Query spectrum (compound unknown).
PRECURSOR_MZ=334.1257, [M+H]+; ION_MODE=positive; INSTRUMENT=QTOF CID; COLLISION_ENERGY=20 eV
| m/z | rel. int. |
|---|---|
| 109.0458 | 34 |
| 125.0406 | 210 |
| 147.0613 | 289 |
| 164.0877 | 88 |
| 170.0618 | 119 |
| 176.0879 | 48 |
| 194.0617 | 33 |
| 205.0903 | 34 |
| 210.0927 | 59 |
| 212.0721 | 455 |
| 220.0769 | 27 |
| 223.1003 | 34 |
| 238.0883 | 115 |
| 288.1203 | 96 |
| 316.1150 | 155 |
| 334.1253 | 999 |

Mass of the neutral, [M+H]+ basis: 334.1257 - 1.0073 = 333.1184 Da
62 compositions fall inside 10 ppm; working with C18H17F2NO3 (+2.3 ppm; RDBE 10).
Here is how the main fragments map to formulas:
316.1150 C18H16F2NO2+, loss of water (H2O)
288.1203 C17H16F2NO+, loss of CH2O2
238.0883 C12H13FNO3+, loss of C6H5F
223.1003 C12H14FNO2+, loss of C6H4FO
212.0721 C10H11FNO3+, loss of C8H7F
210.0927 C11H13FNO2+, loss of C7H5FO
194.0617 C10H9FNO2+, loss of C8H9FO
Formula C18H17F2NO3 - structure O=C(COc1ccccc1F)N1CC(O)CC1c1ccc(F)cc1.
